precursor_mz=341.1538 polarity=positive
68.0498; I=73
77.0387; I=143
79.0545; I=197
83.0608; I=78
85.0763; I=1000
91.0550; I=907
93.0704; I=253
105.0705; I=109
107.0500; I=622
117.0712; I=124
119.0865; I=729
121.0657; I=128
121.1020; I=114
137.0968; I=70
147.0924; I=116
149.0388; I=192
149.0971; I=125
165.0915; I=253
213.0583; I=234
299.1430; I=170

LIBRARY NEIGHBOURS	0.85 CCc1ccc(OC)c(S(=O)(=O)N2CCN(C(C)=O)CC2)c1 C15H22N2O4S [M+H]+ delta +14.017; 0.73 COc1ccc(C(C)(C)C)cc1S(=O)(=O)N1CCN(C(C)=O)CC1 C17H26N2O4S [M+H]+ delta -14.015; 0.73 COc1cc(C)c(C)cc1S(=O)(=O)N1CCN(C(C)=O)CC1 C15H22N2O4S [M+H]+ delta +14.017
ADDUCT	[M+H]+
CANDIDATE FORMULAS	C13H25FN2O5S (-0.9 ppm), C16H24N2O4S (+2.5 ppm), C14H26F2N2OS2 (+3.1 ppm), C9H19ClF2N10 (+4.3 ppm); 59 CHNOPSFCl formulas within 10 ppm
FORMULA	C16H24N2O4S
FRAGMENTS	213.0583 C10H13O3S+, 119.0865 C9H11+, 107.0500 C7H7O+, 91.0550 C7H7+, 85.0763 C4H9N2+
SMILES	CC(C)c1ccc(OC)c(S(=O)(=O)N2CCN(C(C)=O)CC2)c1
INSTRUMENT	Bruker timsTOF Pro 2
COLLISION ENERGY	40 eV
CCS	181.9
